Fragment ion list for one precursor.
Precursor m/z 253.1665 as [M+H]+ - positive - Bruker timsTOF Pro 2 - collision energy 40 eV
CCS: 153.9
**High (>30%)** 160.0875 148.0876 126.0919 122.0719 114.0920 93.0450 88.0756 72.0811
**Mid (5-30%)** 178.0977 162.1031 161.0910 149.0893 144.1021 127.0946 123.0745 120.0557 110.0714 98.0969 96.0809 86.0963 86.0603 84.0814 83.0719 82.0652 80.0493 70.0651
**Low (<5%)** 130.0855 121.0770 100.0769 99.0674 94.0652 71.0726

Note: [M+H]+ assumed; M = 253.1665 - 1.0073 = 252.1592 Da.
6 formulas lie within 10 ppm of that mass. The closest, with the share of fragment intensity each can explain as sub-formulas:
C9H21FN4O3 -2.2 ppm, 62%
C12H20N4O2 +2.4 ppm, 90%
C10H25N2O3P -4.2 ppm, 73%
C11H25ClN2O2 -4.9 ppm, 46%
C7H21ClN8 +5.8 ppm, 43%
We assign C12H20N4O2, which fits the MS/MS peaks best (+2.4 ppm; RDBE = 5).
Fragments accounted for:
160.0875 C9H10N3+, loss of C3H11NO2
148.0876 C8H10N3+, loss of C4H11NO2
126.0919 C7H12NO+, loss of C5H9N3O
122.0719 C6H8N3+, loss of C6H13NO2
114.0920 C6H12NO+, loss of C6H9N3O
88.0756 C4H10NO+, loss of C8H11N3O
72.0811 C4H10N+, loss of C8H11N3O2
For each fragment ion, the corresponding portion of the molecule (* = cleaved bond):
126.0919 *CC1(C*)COCCN1C
122.0719 *CNc1nccc(C)n1
88.0756 *COCCN(*)C
Solution: (4-methyl-3-{[(4-methylpyrimidin-2-yl)amino]methyl}morpholin-3-yl)methanol (C12H20N4O2), SMILES c1cnc(NCC2(CO)COCCN2C)nc1C.
